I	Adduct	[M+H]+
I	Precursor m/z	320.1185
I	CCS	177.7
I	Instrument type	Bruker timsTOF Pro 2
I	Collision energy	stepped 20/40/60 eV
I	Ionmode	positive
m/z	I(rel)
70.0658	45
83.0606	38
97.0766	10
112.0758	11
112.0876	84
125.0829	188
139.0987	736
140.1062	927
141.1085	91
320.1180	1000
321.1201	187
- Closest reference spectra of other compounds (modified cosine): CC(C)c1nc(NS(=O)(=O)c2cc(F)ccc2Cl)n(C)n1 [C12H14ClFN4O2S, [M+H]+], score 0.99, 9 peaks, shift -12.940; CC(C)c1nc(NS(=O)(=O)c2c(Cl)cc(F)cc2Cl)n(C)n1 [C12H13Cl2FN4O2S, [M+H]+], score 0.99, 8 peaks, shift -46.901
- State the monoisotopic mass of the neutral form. 319.1103
- Suggest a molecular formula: C14H17N5O2S
- Which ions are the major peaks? 139.0987 C6H11N4+; 125.0829 C5H9N4+; 112.0876 C5H10N3+
- Which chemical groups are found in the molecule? nitrile; sulfonamide; benzene ring
- SMILES: Cc1cc(C#N)ccc1S(=O)(=O)Nc1nc(C(C)C)nn1C
